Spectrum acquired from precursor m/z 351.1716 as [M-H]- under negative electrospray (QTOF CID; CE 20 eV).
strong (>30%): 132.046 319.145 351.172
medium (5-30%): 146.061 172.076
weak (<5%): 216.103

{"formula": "C21H24N2O3", "smiles": "c1ccc(COC)c(C(=O)NCC2CC(=O)N(C)C2c2ccccc2)c1"}
